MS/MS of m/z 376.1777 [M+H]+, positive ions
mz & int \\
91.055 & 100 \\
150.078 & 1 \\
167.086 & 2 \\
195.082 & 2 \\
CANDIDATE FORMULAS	C21H21N5O2 (+2.4 ppm), C18H22F5N3 (-7.9 ppm), C19H20F3N5 (+8.9 ppm), C15H25F4NO5 (+9.4 ppm); 72 CHNOPSFCl formulas within 10 ppm
FORMULA	C21H21N5O2
DIAGNOSTIC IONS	91.055 = benzyl/tropylium
SMILES	c1nc2nc(C)cc(NCc3ccc(OCc4ccccc4)c(OC)c3)n2n1
INSTRUMENT	Bruker timsTOF Pro 2
COLLISION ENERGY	40 eV
CCS	198.9
